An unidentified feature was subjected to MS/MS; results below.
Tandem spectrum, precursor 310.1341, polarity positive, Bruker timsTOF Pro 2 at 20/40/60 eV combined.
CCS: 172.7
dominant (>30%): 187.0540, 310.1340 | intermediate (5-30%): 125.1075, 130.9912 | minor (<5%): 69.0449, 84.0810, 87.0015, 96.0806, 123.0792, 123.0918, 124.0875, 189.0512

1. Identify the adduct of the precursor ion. [M+H]+
2. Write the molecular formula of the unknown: C13H19N5O2S
3. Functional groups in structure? aniline nitrogen, sulfonamide, imidazole, pyrimidine
4. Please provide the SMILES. Cc1cc(C)nc(NS(=O)(=O)c2cn(CC(C)C)cn2)n1
